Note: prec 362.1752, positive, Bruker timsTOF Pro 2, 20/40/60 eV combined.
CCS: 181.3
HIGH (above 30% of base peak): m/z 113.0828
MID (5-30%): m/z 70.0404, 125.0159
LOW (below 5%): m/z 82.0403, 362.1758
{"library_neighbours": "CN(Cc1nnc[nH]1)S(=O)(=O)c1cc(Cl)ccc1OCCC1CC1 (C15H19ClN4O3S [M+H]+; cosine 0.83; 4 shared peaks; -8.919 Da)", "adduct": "[M+H]+", "formula": "C18H24ClN5O", "smiles": "CN(Cc1nnc[nH]1)C(=O)NC1CCCCCC1c1ccc(Cl)cc1", "name": "1-[2-(4-chlorophenyl)cycloheptyl]-3-methyl-3-[(4H-1,2,4-triazol-3-yl)methyl]urea"}
